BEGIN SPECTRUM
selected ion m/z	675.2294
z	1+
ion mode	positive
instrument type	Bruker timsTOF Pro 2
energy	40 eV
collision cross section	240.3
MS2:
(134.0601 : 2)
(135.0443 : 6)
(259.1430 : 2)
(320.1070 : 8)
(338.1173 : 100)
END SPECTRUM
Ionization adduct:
[2M+H]+
What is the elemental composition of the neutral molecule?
C15H19N3O4S
Which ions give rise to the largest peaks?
135.0443 C8H7O2+
Top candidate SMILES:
CC(C)c1nc(S(=O)(=O)NCc2cccc(C(=O)O)c2)cn1C
